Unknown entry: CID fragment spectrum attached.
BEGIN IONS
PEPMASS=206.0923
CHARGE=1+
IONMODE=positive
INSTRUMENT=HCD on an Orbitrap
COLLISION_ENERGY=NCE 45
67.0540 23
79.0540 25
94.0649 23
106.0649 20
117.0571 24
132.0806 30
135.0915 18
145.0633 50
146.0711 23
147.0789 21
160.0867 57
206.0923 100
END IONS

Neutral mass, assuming [M+H]+: 206.0923 - 1.0073 = 205.0850 Da.
At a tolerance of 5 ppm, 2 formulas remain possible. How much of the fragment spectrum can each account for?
C10H11N3O2 -0.5 ppm, 100%
C5H12ClN7 +3.7 ppm, 7%
Result: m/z 160.0867 explained (C9H10N3+, C10H11N3O2); not explained (C5H12ClN7).
Formula C10H11N3O2 matches the most product ion signal (-0.5 ppm, 7 rings plus double bonds).
Annotated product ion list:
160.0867 C9H10N3+, loss of formic acid (or H2O + CO) (CH2O2)
147.0789 C8H9N3+, loss of C2H3O2
146.0711 C8H8N3+, loss of C2H4O2
145.0633 C8H7N3+, loss of C2H5O2
Fragment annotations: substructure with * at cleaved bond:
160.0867 *c1cc2nccc(C(C)C)n2n1
Match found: C10H11N3O2 / CC(C)c1ccnc2cc(C(=O)O)nn12
